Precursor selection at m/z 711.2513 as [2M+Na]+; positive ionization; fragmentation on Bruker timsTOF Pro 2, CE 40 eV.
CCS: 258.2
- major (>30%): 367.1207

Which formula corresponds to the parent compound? C17H20N4O2S. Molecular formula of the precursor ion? C34H40N8NaO4S2+.
